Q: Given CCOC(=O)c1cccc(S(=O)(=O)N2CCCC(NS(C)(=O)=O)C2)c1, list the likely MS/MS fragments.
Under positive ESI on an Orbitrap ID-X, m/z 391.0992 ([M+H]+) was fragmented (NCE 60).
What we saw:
mz,intensity,formula
55.0540,27,C4H7+
65.0383,228,C5H5+
70.0648,34,C4H8N+
75.0226,45,C6H3+
77.0382,47,C6H5+
82.0648,34,C5H8N+
83.0725,30,C5H9N+
92.0252,23,C6H4O+
93.0331,115,C6H5O+
95.0488,89,C6H7O+
103.0175,77,C7H3O+
105.0331,480,C7H5O+
111.0437,154,
120.0203,50,C7H4O2+
121.0280,999,C7H5O2+
139.0387,26,
139.0750,40,
167.0699,88,
168.9950,55,C7H5O3S+
177.0655,88,
